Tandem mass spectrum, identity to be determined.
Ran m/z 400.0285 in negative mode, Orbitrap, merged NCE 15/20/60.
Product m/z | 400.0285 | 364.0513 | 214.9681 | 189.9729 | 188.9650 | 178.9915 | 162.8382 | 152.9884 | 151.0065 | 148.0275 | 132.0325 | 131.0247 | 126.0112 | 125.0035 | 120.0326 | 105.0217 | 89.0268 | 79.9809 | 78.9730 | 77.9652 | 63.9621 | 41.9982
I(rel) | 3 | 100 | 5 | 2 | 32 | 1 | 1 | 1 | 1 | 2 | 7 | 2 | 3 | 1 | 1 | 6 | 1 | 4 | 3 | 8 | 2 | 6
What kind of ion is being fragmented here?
[M+Cl]-
Give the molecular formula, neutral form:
C16H16ClN3O3S
Compound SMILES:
CC1Cc2ccccc2N1NC(=O)c1ccc(Cl)c(S(N)(=O)=O)c1
Which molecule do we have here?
Indapamide
